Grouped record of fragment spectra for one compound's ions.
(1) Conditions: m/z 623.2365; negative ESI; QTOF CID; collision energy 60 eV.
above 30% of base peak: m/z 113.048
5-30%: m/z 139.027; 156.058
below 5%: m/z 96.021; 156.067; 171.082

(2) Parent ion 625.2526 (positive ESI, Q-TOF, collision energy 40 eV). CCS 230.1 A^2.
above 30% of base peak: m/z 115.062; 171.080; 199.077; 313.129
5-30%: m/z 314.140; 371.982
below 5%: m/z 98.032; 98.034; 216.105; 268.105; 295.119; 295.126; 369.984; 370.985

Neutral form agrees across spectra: 312.1219 from 623.2365 as [2M-H]-, 312.1227 from 625.2526 as [2M+H]+.
{"formula": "C16H16N4O3", "fragments": "from the [2M-H]- precursor, 139.027 C4H3N4O2-; 113.048 C3H5N4O-", "smiles": "COc1ccc2cccc(CC(=O)NCc3n[nH]c(=O)[nH]3)c2c1", "name": "2-(7-methoxynaphthalen-1-yl)-N-[(5-oxo-4,5-dihydro-1H-1,2,4-triazol-3-yl)methyl]acetamide"}
